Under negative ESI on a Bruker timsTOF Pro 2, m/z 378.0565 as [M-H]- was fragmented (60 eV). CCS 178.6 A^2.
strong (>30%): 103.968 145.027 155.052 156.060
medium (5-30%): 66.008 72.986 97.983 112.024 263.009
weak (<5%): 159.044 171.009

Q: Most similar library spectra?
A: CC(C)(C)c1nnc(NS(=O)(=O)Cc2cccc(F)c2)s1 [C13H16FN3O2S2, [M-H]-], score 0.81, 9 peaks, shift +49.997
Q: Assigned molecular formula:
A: C14H16F3N3O2S2
Q: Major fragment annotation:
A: 156.060 C6H10N3S-, 145.027 C7H4F3-, 97.983 C2N3S-
Q: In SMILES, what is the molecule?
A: c1ccc(C(F)(F)F)c(CS(=O)(=O)Nc2nnc(C(C)(C)C)s2)c1
